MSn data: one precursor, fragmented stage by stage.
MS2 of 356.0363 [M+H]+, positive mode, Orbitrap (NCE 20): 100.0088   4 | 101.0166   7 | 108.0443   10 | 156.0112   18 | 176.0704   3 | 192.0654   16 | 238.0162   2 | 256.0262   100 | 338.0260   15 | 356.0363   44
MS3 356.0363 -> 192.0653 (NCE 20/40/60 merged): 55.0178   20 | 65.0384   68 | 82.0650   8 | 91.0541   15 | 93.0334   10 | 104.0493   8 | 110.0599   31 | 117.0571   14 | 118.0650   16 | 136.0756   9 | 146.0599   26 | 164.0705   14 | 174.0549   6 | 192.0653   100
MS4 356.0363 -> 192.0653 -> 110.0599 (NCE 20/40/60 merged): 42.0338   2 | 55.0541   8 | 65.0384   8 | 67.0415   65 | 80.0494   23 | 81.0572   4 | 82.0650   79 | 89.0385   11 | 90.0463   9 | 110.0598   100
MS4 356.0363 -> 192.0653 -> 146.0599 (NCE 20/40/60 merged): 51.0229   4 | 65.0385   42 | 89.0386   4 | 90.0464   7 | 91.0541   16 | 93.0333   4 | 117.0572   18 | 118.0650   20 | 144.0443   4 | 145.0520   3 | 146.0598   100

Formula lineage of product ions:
C13H14N3O5S2+ -(C3H4N2O2S2)-> C10H10NO3+ -(CH2O2)-> C9H8NO+
- Which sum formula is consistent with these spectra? C13H13N3O5S2
- Structure, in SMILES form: O=C(O)CCC(=O)Nc1ccc(S(=O)(=O)Nc2nccs2)cc1
- Name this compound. succinylsulfathiazole
